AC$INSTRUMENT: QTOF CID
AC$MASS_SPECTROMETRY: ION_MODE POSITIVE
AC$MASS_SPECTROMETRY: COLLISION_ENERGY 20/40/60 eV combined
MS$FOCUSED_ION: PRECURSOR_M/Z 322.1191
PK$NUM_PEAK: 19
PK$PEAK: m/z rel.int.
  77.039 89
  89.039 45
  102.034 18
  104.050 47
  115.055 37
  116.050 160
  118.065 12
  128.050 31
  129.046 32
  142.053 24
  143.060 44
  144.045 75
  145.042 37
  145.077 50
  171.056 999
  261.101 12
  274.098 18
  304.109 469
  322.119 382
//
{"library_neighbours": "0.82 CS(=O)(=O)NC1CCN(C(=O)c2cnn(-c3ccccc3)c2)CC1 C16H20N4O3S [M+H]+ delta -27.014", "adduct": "[M+H]+", "formula": "C18H15N3O3", "precursor_ion": "C18H16N3O3+", "fragments": "304.109 C18H14N3O2+; 171.056 C10H7N2O+; 145.077 C9H9N2+; 144.045 C9H6NO+; 116.050 C8H6N+; 104.050 C7H6N+; 89.039 C7H5+; 77.039 C6H5+", "smiles": "Cc1ccc(C(=O)O)cc1NC(=O)c1cnn(-c2ccccc2)c1"}
